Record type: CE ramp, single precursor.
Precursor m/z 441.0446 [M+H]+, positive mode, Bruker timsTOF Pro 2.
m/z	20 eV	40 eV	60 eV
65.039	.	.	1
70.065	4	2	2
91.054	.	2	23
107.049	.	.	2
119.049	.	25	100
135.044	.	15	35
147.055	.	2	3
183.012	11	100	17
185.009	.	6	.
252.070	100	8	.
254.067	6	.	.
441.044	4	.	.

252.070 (C12H14NO3S+) rules the low-energy spectrum, and 119.049 (C8H7O+) rules the high-energy one.
{"fragments": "252.070 C12H14NO3S+, 183.012 C8H7O3S+, 119.049 C8H7O+, 91.054 C7H7+", "formula": "C19H18Cl2N2O4S", "smiles": "N(C(=O)C1CCCN1S(=O)(=O)c1ccc2c(c1)CCO2)c1cc(Cl)ccc1Cl"}
